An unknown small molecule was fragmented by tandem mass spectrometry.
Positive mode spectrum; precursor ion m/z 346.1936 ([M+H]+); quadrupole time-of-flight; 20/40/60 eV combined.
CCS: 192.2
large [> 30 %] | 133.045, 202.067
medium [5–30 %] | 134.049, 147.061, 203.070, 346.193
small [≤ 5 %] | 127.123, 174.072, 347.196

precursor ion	C19H25FN3O2+
fragments	202.067 C12H9FNO+, 127.123 C7H15N2+
formula	C19H24FN3O2
rdbe	9
smiles	C1CN(C(=O)c2ccc(-c3ccc(F)cc3)n2C)CCN1CC(C)O
